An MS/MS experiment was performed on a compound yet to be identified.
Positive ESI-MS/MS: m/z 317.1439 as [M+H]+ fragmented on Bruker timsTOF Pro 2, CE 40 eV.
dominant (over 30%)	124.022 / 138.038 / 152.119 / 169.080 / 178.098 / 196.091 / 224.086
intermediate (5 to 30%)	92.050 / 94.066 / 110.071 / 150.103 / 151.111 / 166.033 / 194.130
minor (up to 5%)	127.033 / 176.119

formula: C16H20N4OS
smiles: Cn1nc2c(c1NC(=O)CSCc1ccccn1)CCCC2
